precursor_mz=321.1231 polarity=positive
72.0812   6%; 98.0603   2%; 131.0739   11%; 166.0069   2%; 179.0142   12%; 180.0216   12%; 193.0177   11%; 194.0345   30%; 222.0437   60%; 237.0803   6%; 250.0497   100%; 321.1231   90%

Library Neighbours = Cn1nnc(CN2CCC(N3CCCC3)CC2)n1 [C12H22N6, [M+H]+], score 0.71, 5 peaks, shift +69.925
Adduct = [M+H]+
Candidate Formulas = C14H17ClN6O (+1.8 ppm), C11H20F4N2O2S (-7.3 ppm), C10H23Cl2FN4O2 (-7.5 ppm), C8H22Cl2N6O3 (+8.7 ppm); 59 CHNOPSFCl formulas within 10 ppm
Formula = C14H17ClN6O
Rdbe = 9
Smiles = Cn1nnc(CNc2ccc(Cl)cc2C(=O)N2CCCC2)n1
Name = 4-chloro-N-[(2-methyl-2H-1,2,3,4-tetrazol-5-yl)methyl]-2-(pyrrolidine-1-carbonyl)aniline
Instrument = Bruker timsTOF Pro 2
Collision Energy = 20 eV
Ccs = 172.7
